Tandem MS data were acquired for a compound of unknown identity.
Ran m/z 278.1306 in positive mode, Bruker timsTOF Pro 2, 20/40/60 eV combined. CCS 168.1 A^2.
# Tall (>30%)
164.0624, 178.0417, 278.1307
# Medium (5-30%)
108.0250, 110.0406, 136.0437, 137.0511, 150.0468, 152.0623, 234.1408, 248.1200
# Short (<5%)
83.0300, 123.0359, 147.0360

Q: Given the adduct [M+H]+, what is the neutral mass? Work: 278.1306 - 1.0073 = 277.1233 Da.
For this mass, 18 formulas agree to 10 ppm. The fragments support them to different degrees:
C15H20NO2P +0.6 ppm, 88%
C14H16FN3O2 +2.4 ppm, 100%
C7H13F2N9O +8.0 ppm, 89%
C9H19N5O3S +8.9 ppm, 89%
The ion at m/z 234.1408 discriminates the candidates: C14H16FN3O2 gives C13H17FN3+, while C7H13F2N9O offers no subformula.
Best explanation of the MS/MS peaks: C14H16FN3O2 (+2.4 ppm, RDBE 8).
What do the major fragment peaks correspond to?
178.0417 C8H5FN3O+, loss of C6H12O
164.0624 C8H7FN3+, loss of C6H10O2
150.0468 C7H5FN3+, loss of C7H12O2
137.0511 C7H6FN2+, loss of C7H11NO2
136.0437 C7H5FN2+, loss of C7H12NO2
Assign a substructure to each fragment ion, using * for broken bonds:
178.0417 *C(=O)Nc1nc2ccc(F)cc2[nH]1
150.0468 *Nc1nc2ccc(F)cc2[nH]1
137.0511 *c1nc2ccc(F)cc2[nH]1
136.0437 *c1nc2ccc(F)cc2[nH]1
Structure: CC(C)C1(C(=O)Nc2nc3ccc(F)cc3[nH]2)COC1 (C14H16FN3O2).
